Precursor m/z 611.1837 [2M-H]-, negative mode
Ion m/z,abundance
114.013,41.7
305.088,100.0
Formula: C14H15FN4OS
Precursor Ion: C28H29F2N8O2S2-
Fragments: 305.088 C14H14FN4OS-, 114.013 C3H4N3S-
Smiles: C1CCC1(NC(=O)Nc1nnc(C)s1)c1ccc(F)cc1
Instrument: Bruker timsTOF Pro 2
Collision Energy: stepped 20/40/60 eV
Ccs: 249.0
